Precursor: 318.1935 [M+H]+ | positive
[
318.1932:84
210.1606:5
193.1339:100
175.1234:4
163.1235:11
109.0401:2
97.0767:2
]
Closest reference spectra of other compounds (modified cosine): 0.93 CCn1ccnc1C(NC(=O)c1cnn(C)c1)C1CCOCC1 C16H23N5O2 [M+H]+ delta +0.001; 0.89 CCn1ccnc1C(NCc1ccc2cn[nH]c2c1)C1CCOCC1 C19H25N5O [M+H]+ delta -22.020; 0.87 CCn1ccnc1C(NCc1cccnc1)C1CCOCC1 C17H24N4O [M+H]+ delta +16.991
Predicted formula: C16H23N5O2
Structure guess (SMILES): CCn1ccnc1C(NC(=O)c1cn[nH]c1C)C1CCOCC1
What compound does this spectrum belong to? N-[(1-ethyl-1H-imidazol-2-yl)(oxan-4-yl)methyl]-5-methyl-1H-pyrazole-4-carboxamide
Instrument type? Bruker timsTOF Pro 2
Collision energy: 20 eV
CCS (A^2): 180.7
